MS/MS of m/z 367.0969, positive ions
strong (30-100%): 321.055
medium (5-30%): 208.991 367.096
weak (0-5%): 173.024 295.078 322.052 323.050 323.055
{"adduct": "[M+H]+", "neutral_mass": "366.0886", "formula": "C16H18N2O6S", "precursor_ion": "C16H19N2O6S+", "groups": "sulfonamide; carbamate; benzene ring; piperazine", "smiles": "CCOC(=O)N1CCN(S(=O)(=O)c2ccc3oc(=O)ccc3c2)CC1", "instrument": "Bruker timsTOF Pro 2", "collision_energy": "20 eV", "ccs": "180.7"}
